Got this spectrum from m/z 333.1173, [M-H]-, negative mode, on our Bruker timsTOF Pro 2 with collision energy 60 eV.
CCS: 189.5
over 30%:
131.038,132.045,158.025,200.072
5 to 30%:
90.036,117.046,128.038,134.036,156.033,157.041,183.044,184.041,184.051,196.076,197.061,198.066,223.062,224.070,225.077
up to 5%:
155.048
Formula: C16H16F2N4O2
Smiles: Cc1[nH]nc(C(F)F)c1NC(=O)c1cccc(NC(=O)C2CC2)c1
